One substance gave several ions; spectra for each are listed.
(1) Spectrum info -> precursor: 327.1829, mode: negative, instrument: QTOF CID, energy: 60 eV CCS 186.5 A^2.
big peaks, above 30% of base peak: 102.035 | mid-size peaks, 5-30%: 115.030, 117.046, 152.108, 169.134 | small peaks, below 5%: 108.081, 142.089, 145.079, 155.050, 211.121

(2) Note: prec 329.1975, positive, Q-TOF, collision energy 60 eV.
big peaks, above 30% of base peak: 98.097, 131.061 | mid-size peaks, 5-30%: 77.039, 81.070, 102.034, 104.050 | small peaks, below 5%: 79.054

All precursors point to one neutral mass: 328.1902 from 327.1829 as [M-H]-, 328.1902 from 329.1975 as [M+H]+.
Molecular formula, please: C18H24N4O2. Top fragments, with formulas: from the [M-H]- precursor, 169.134 C9H17N2O-, 152.108 C9H14NO-, 117.046 C7H5N2-, 115.030 C7H3N2-, 102.035 C7H4N-. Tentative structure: CCNC(=O)C1(NC(=O)CNc2ccc(C#N)cc2)CCCCC1.
